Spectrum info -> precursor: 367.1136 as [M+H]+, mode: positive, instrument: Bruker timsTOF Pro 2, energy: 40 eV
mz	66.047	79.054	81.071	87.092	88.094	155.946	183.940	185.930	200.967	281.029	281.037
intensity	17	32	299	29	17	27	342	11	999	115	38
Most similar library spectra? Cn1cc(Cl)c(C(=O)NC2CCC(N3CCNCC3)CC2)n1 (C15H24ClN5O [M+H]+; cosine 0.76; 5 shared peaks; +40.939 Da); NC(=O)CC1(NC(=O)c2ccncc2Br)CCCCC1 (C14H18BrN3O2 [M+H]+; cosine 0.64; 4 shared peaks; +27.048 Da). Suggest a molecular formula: C16H23BrN4O. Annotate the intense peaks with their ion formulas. 200.967 C6H6BrN2O+, 183.940 C6H3BrNO+, 81.071 C6H9+. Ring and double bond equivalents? 7. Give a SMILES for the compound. O=C(NC1CCC(N2CCNCC2)CC1)c1ccncc1Br.
